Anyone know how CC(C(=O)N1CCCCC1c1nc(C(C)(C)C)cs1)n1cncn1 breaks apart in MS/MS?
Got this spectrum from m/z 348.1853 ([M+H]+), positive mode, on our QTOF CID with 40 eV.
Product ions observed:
Ion m/z      I(rel)
70.0652      30
84.0808      22
96.0558      21
96.0811      15
110.0968     19
142.0690     28
154.0688     16
156.0849     12
168.0847     16
179.0643     12
180.0848     13
181.0917     13
193.1034     24
208.1160     100
235.1271     88
348.1851     31
CCS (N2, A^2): 177.0
